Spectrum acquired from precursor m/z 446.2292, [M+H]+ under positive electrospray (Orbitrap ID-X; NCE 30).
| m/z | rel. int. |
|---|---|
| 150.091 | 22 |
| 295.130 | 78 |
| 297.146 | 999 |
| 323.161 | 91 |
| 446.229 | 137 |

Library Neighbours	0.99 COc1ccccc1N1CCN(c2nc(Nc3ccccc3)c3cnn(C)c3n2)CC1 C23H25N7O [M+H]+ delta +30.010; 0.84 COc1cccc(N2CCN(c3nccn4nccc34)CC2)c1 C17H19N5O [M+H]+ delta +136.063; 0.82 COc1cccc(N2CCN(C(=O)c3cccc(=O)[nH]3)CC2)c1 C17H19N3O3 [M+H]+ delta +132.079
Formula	C24H27N7O2
Rdbe	15
Groups	methoxy, aniline nitrogen, benzene ring, piperazine, pyrazole, pyrimidine
Smiles	COc1cccc(Nc2nc(N3CCN(c4ccccc4OC)CC3)nc3c2cnn3C)c1
